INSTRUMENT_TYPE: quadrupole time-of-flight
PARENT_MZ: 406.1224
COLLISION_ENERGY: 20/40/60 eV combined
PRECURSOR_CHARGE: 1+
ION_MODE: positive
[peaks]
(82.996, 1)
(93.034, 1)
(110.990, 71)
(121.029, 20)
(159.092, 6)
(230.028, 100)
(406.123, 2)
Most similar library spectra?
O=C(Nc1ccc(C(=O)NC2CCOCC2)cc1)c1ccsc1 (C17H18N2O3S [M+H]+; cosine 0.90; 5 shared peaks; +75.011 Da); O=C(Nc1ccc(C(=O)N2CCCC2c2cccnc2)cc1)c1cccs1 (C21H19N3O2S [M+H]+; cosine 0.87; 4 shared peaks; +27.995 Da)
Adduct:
[M+H]+
What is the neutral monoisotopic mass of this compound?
405.1147
Candidate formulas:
C22H19N3O3S (+1.0 ppm), C13H19F4N3O7 (-1.9 ppm), C12H25FN3O7PS (+4.0 ppm), C16H30Cl2FNOS2 (+5.3 ppm), C11H16F5N7O4 (-8.1 ppm); 168 CHNOPSFCl formulas within 10 ppm
Proposed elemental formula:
C22H19N3O3S
Which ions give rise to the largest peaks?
230.028 C12H8NO2S+; 159.092 C10H11N2+; 110.990 C5H3OS+
Compound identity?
N-(4-{[2-(2-oxopyrrolidin-1-yl)phenyl]carbamoyl}phenyl)thiophene-2-carboxamide
2D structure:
c1cccc(N2CCCC2=O)c1NC(=O)c1ccc(NC(=O)c2cccs2)cc1
